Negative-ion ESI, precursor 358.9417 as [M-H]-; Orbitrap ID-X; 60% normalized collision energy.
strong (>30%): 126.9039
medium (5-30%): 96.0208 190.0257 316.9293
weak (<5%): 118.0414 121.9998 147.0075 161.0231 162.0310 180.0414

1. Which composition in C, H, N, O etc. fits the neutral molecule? C12H9IO5
2. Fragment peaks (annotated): 316.9293 C10H6IO4-; 190.0257 C10H6O4-; 126.9039 I-
3. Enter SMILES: CC(=O)Oc1cc(O)c(I)c2oc(C)cc(=O)c12
4. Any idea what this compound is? 7-hydroxy-8-iodo-2-methyl-4-oxo-4H-chromen-5-yl acetate
